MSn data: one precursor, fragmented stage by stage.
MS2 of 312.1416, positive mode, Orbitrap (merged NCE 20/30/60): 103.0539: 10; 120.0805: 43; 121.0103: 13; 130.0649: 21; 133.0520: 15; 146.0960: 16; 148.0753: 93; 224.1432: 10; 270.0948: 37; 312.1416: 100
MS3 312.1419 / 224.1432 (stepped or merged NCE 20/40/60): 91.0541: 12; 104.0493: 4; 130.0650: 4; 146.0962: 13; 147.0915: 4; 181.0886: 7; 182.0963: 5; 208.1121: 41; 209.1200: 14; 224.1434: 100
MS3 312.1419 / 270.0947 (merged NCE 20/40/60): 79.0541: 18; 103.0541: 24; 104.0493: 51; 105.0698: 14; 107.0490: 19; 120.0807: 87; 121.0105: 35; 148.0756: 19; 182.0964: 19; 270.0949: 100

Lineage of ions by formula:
C19H22NOS+, minus C3H4OS gives C16H18N+
C19H22NOS+, minus C3H6 gives C16H16NOS+
Adduct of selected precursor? [M+H]+. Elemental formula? C19H21NOS. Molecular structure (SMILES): CC1SC(c2ccccc2)N(c2ccc(C(C)C)cc2)C1=O.
